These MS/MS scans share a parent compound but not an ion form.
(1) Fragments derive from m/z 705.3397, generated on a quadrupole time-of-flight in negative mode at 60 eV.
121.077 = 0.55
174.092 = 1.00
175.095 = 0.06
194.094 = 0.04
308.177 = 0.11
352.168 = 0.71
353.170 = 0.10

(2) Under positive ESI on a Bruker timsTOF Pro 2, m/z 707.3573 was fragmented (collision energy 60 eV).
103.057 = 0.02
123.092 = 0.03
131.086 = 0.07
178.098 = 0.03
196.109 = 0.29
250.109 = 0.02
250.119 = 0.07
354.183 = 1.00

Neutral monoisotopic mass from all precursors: 353.1735 from 705.3397 as [2M-H]-; 353.1750 from 707.3573 as [2M+H]+.
- Neutral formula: C20H23N3O3
- Annotated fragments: from the [2M-H]- precursor, 352.168 C20H22N3O3-, 308.177 C19H22N3O-, 194.094 C9H12N3O2-, 174.092 C11H12NO-, 121.077 C7H9N2-
- Putative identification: (3RS,4RS)-4-(1-methyl-1H-imidazol-5-yl)-1-[(1s,3s)-3-phenylcyclobutanecarbonyl]pyrrolidine-3-carboxylic acid
- Inferred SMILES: Cn1cncc1C1CN(C(=O)C2CC(c3ccccc3)C2)CC1C(=O)O
